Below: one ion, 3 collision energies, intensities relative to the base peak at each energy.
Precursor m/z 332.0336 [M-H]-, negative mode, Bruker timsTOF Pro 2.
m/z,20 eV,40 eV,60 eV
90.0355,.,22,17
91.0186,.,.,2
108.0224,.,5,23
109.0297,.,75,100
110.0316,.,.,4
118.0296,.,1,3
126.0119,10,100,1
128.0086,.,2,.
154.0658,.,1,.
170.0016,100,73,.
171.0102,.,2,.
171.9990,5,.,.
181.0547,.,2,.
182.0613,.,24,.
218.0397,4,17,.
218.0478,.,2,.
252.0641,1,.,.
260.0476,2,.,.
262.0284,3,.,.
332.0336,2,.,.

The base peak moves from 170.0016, C7H5ClNO2-, at the lowest energy to 109.0297, C6H5O2-, at the highest.
Molecular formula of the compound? C16H12ClNO5. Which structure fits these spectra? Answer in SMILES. O=C(O)c1cc(Cl)cc(NC(=O)C2COc3ccccc3O2)c1.
